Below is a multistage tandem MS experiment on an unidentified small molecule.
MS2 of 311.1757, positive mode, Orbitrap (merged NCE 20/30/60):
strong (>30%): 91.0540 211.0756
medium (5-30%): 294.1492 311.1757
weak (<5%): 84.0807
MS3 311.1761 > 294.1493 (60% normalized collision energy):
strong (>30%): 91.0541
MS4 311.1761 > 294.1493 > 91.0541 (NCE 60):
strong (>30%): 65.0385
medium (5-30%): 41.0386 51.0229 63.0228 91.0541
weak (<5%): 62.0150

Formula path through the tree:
C19H23N2O2+ -(H3N)-> C19H20NO2+ -(C12H13NO2)-> C7H7+
adduct	[M+H]+
formula	C19H22N2O2
smiles	c1cccc(COc2ccc(C(=O)NCC3(N)CCC3)cc2)c1
